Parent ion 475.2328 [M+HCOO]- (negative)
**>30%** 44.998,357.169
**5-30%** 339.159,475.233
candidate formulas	C17H38N2O8S (-0.7 ppm), C20H41Cl2FN2S (-1.3 ppm), C25H34O6 (-2.2 ppm); 53 CHNOPSFCl formulas within 5 ppm
formula	C25H34O6
fragments	357.169 C21H25O5-, 339.159 C21H23O4-, 44.998 CHO2-
groups	ketone, alcohol, steroid-type tetracycle
smiles	CCCC1OC2CC3C4CCC5=CC(=O)C=CC5(C)C4C(O)CC3(C)C2(C(=O)CO)O1
name	budesonide
instrument	Orbitrap ID-X
collision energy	NCE 20
